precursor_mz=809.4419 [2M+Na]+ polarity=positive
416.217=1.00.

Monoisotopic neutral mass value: 393.2277. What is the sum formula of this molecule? C21H27N7O. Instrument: Bruker timsTOF Pro 2. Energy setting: 20/40/60 eV combined.
